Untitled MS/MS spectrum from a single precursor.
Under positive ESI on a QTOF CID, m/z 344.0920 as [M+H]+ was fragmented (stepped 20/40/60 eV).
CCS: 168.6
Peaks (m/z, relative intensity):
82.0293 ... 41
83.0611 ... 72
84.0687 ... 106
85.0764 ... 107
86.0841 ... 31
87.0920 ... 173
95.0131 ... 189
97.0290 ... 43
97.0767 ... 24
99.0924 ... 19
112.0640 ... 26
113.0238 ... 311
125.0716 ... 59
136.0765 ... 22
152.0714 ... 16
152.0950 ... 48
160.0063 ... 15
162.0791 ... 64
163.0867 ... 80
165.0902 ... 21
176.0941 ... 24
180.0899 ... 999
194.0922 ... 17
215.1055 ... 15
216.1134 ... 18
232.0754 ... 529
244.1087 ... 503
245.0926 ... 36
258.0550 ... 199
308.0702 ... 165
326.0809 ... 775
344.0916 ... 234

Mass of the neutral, [M+H]+ basis: 344.0920 - 1.0073 = 343.0847 Da
Accurate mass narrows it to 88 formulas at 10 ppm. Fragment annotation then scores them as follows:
C11H11F2N7O4 +1.9 ppm, 78%
C13H17N3O6S +2.7 ppm, 92%
C15H14N5O3P +3.8 ppm, 92%
C7H15F5N5O3P +4.2 ppm, 81%
Both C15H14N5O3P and C13H17N3O6S rationalize the MS/MS pattern to the same extent, and the correct formula is C13H17N3O6S (+2.7 ppm, RDBE 7).
Annotated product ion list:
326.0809 C13H16N3O5S+, loss of water (H2O)
258.0550 C9H12N3O4S+, loss of C4H6O2
232.0754 C8H14N3O3S+, loss of C5H4O3
180.0899 C9H12N2O2+, loss of C4H6NO4S
113.0238 C5H5O3+, loss of C8H13N3O3S
Fragment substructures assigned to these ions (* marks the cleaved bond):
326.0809 *C(=O)C1(C(=O)N2CCN(S(=O)(=O)Cc3ccon3)CC2)CC1
258.0550 *C(=O)N1CCN(S(=O)(=O)Cc2ccon2)CC1
232.0754 *N1CCN(S(=O)(=O)Cc2ccon2)CC1
180.0899 *C(=O)C1(C(=O)N2CCN(*)CC2)CC1
Output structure O=C(O)C1(C(=O)N2CCN(S(=O)(=O)Cc3ccon3)CC2)CC1, formula C13H17N3O6S.
